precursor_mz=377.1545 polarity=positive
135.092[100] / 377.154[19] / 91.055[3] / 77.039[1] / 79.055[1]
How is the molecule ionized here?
[M+H]+
Neutral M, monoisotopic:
376.1466
Formulas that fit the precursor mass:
C24H21FO3 (-0.7 ppm), C19H22ClFN4O (+1.6 ppm), C18H22FN4O2P (+2.1 ppm), C18H26ClFO5 (+5.2 ppm), C14H22F2N6O2S (-5.5 ppm); 112 CHNOPSFCl formulas within 10 ppm
Formula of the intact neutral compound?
C19H22ClFN4O
Precursor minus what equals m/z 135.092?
C11H12ClFN2O
Identify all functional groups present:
amide, tertiary amine, benzene ring, piperazine, pyrazole, aryl fluoride, aryl chloride
Assigned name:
1-(4-chloro-2-fluorobenzoyl)-4-({4H,5H,6H,7H-pyrazolo[1,5-a]pyridin-2-yl}methyl)piperazine
Which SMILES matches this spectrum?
c1(CN2CCN(C(=O)c3ccc(Cl)cc3F)CC2)cc2n(n1)CCCC2
MS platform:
Bruker timsTOF Pro 2
Which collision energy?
20/40/60 eV combined
CCS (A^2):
195.9
